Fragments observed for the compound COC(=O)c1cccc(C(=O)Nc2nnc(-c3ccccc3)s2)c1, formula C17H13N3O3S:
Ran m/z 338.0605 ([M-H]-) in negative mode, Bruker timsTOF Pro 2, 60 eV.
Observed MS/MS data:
76.033 4
101.027 14
120.022 11
135.045 8
144.033 58
160.039 6
203.047 100
CCS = 184.9
